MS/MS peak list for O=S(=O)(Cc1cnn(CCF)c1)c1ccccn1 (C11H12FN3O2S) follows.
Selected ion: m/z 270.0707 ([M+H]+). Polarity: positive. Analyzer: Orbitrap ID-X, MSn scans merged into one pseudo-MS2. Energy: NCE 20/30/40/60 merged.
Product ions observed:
47.0292|0.081 54.0338|0.344 55.0415|0.096 68.0493|0.111 81.0446|0.615 86.0398|0.027 95.0603|0.097 127.0665|1.000 128.0746|0.142 270.0709|0.098
